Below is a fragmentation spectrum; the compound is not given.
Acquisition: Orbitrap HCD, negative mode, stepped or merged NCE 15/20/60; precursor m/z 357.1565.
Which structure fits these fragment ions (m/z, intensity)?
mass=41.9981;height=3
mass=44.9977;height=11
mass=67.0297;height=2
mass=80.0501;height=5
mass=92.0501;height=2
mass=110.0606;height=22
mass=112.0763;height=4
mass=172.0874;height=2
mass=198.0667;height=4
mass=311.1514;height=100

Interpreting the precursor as [M+HCOO]- gives M = 357.1565 - 44.9982, i.e. 312.1583 Da.
Formula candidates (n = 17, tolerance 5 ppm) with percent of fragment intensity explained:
C9H24N6O4S +1.0 ppm, 99%
C17H20N4O2 -1.1 ppm, 100%
C12H21ClN8 +1.7 ppm, 97%
C9H22ClFN8O -2.0 ppm, 98%
Tied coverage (C17H20N4O2 / C9H24N6O4S). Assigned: C17H20N4O2 | -1.1 ppm | RDBE 10
Fragments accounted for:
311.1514 C17H19N4O2-, loss of formic acid from the adduct (CH2O2)
198.0667 C11H8N3O-, loss of C7H13NO3
112.0763 C6H10NO-, loss of C12H11N3O3
110.0606 C6H8NO-, loss of C12H13N3O3
80.0501 C5H6N-, loss of C13H15N3O4
Likely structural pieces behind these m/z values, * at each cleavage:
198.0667 *C(=O)Nc1cccc(Cn2cccn2)c1
112.0763 *N1C2CCC1COC2
110.0606 *N1C2CCC1COC2
The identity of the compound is O=C(Nc1cccc(Cn2cccn2)c1)N1C2CCC1COC2, formula C17H20N4O2.
